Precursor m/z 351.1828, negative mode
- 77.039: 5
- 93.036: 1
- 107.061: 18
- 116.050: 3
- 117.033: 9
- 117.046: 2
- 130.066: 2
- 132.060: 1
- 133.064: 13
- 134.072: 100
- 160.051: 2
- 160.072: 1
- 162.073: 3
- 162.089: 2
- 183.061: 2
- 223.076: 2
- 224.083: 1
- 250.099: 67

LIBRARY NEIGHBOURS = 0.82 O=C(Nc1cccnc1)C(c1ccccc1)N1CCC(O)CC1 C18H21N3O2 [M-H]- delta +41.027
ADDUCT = [M-H]-
NEUTRAL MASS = 352.1899
FORMULA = C20H24N4O2
SMILES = O=C(Nc1cnc(C2CC2)nc1)C(c1ccccc1)N1CCC(O)CC1
INSTRUMENT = Bruker timsTOF Pro 2
COLLISION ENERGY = 60 eV
CCS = 195.6
